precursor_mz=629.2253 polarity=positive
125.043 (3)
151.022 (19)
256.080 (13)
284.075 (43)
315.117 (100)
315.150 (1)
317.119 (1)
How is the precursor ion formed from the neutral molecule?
[2M+H]+
Give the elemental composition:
C17H18N2O2S
What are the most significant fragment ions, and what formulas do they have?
284.075 C16H14NO2S+; 256.080 C15H14NOS+; 151.022 C8H7OS+
Record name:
N-{4-[(methylcarbamoyl)methyl]phenyl}-4H,5H,6H-cyclopenta[b]thiophene-2-carboxamide
Please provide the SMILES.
CNC(=O)Cc1ccc(NC(=O)c2cc3c(s2)CCC3)cc1
Which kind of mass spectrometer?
Bruker timsTOF Pro 2
Energy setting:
stepped 20/40/60 eV
Collision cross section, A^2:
241.8
